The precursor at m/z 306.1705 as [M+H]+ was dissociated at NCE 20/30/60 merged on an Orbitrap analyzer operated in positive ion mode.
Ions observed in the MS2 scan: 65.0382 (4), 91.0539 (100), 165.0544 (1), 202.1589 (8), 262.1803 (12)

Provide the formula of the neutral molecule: C17H23NO4. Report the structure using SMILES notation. COC(=O)C(NC(=O)OCc1ccccc1)C1CCCCC1.
